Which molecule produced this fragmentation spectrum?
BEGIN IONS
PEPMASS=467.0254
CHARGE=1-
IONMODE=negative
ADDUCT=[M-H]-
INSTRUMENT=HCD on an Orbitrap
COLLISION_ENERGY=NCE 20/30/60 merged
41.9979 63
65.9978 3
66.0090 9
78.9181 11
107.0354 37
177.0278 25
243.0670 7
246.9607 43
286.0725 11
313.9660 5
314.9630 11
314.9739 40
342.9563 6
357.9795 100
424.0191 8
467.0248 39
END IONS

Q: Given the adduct [M-H]-, what is the neutral mass? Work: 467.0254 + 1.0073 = 468.0327 Da.
Allowing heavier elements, C20H14BrFN6O2 fits at -4.0 ppm (RDBE 16).
Formulas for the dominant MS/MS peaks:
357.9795 C13H7BrN6O2-, loss of C7H6F
78.9181 Br-, loss of C20H13FN6O2; bromide
41.9979 CNO-, loss of C19H13BrFN5O; cyanate
We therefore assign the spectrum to Cn1c(=O)[nH]c(=O)c2c1n1c(-c3ccc(Br)cc3)nnc1n2Cc1ccc(F)cc1, a compound of formula C20H14BrFN6O2.
